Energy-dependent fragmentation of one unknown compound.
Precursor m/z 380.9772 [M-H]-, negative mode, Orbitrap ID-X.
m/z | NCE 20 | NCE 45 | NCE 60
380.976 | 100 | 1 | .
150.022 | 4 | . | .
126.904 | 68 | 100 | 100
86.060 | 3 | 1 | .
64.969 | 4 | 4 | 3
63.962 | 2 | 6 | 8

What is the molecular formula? C11H15IN2O3S. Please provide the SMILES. O=S(=O)(NCc1cccc(I)c1)N1CCOCC1. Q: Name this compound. N-[(3-iodophenyl)methyl]morpholine-4-sulfonamide.
